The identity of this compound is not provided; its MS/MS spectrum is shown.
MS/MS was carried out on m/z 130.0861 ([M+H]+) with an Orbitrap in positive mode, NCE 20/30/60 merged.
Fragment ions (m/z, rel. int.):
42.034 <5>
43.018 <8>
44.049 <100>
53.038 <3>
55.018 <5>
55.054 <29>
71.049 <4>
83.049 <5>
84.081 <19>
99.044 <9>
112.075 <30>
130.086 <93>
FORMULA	C6H11NO2
RDBE	2
GROUPS	carboxylic acid; tertiary amine
SMILES	CN1CC(CC(=O)O)C1
NAME	2-(1-methylazetidin-3-yl)acetic acid
